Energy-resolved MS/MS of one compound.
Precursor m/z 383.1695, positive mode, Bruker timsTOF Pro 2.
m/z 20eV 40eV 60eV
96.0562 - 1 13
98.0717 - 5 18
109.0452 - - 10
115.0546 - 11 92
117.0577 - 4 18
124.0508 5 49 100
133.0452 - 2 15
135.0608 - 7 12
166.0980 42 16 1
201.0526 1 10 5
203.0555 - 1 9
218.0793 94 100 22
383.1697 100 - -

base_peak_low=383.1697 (C18H22F3N4O2+); base_peak_high=124.0508 (C5H6N3O+)
Note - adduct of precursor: [M+H]+. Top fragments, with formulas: 218.0793 C10H11F3NO+; 166.0980 C8H12N3O+; 124.0508 C5H6N3O+; 115.0546 C9H7+; 98.0717 C4H8N3+; 96.0562 C4H6N3+. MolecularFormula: C18H21F3N4O2. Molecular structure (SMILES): c1(C)cc(NC(=O)NC2(c3cccc(OC(F)(F)F)c3)CC2)nn1C(C)C. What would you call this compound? 1-[5-methyl-1-(propan-2-yl)-1H-pyrazol-3-yl]-3-{1-[3-(trifluoromethoxy)phenyl]cyclopropyl}urea.
